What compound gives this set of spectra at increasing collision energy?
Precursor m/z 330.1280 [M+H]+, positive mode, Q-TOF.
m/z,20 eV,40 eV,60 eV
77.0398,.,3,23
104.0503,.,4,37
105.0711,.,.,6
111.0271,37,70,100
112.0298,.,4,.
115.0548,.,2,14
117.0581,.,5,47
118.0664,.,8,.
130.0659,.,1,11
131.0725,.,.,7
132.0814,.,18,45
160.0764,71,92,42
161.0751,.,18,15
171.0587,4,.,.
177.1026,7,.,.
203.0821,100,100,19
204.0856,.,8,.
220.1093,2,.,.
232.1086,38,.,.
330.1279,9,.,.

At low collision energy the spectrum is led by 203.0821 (C11H11N2O2+); at high energy, 111.0271 (C6H7S+) takes over.
Which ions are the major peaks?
232.1086 C12H14N3O2+; 203.0821 C11H11N2O2+; 160.0764 C10H10NO+; 132.0814 C9H10N+; 130.0659 C9H8N+; 117.0581 C8H7N+; 115.0548 C9H7+; 111.0271 C6H7S+
What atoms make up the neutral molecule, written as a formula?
C17H19N3O2S
Best-matching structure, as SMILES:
Cc1ccsc1CNC(=O)NC1CC(=O)N(c2ccccc2)C1
Name:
3-[(3-methylthiophen-2-yl)methyl]-1-(5-oxo-1-phenylpyrrolidin-3-yl)urea
